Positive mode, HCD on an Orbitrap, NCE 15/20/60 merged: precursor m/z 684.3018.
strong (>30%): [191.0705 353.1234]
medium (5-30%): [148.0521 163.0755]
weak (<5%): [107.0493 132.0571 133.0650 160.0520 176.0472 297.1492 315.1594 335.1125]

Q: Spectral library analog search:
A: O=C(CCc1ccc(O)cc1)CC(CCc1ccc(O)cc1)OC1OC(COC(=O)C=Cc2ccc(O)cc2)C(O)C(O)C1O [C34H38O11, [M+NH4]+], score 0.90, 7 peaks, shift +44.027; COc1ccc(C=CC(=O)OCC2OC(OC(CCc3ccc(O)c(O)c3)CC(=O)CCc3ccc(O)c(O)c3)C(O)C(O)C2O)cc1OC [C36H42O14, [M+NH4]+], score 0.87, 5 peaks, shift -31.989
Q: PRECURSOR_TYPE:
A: [M+NH4]+
Q: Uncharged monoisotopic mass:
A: 666.2676
Q: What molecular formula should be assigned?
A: C36H42O12
Q: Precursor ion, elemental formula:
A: C36H46NO12+
Q: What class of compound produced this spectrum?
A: Linear diarylheptanoids
Q: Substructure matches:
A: ester; ketone; phenol; alcohol; methoxy; glycoside; benzene ring
Q: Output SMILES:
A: C(CC(=O)CC(CCc1ccc(O)cc1)OC1OC(COC(=O)C=Cc2ccc(OC)c(OC)c2)C(O)C(O)C1O)c1ccc(O)cc1
